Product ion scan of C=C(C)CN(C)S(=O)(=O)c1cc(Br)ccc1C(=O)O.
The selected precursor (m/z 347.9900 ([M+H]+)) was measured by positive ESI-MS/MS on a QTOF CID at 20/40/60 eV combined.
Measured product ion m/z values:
moz <- c(275.9332, 262.9011, 211.9707, 198.9400, 196.9479, 182.9452, 170.9444, 168.9524, 154.9478, 142.9501, 115.0404, 105.0580, 104.0498, 90.0470, 90.0336, 86.0979, 85.0893, 84.0816, 70.0657)
abundance <- c(100, 31, 28, 35, 9, 4, 7, 5, 6, 14, 4, 8, 13, 4, 6, 7, 60, 24, 19)
ion <- c("C8H7BrNO3S+", "C7H4BrO4S+", NA, "C7H4BrO2+", NA, "C7H4BrO+", "C6H4BrO+", NA, "C6H4Br+", NA, NA, NA, NA, NA, NA, "C5H12N+", "C5H11N+", "C5H10N+", "C4H8N+")
Ion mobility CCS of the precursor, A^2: 161.6
